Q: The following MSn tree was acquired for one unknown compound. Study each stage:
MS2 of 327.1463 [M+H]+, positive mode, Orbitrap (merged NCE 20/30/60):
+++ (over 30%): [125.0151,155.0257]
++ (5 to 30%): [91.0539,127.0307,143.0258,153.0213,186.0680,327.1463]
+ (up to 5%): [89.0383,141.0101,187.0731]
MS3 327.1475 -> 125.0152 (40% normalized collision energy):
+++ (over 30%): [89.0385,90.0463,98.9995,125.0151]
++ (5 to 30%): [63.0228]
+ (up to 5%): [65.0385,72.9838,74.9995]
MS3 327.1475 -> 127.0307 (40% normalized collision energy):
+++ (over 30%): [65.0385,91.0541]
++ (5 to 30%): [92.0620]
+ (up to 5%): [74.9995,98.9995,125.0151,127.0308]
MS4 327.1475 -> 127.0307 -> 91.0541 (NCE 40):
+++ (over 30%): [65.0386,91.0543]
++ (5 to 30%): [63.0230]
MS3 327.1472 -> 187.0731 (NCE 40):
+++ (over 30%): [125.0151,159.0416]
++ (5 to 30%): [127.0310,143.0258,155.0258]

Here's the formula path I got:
C16H24ClN2O3+ -(C9H18N2O3)-> C7H6Cl+
C16H24ClN2O3+ -(C9H16N2O3)-> C7H8Cl+ -(ClH)-> C7H7+
{"formula": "C16H23ClN2O3", "smiles": "COc1ccc(Cl)cc1CN(C)C(=O)NC1CCCOCC1"}
